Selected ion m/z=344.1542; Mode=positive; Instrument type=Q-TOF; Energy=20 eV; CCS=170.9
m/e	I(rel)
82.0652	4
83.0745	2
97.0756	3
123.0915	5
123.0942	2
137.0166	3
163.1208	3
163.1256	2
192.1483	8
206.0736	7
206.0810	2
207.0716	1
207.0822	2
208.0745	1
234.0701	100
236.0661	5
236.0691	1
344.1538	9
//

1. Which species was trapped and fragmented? [M+H]+
2. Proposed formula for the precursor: C17H22N5OS+
3. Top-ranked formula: C17H21N5OS
4. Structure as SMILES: Cc1nn(C)c(C)c1C1CCCN1Cc1nc(-c2ccsc2)no1
